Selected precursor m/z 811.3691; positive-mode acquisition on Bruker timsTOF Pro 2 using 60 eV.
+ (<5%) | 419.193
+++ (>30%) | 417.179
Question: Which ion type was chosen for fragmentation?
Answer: [2M+Na]+
Question: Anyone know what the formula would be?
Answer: C23H26N2O4
Question: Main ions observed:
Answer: 417.179 C23H26N2NaO4+
